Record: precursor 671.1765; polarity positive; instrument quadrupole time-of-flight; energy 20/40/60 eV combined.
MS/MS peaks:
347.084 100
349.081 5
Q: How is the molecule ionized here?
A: [2M+Na]+
Q: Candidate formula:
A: C15H17FN2O3S
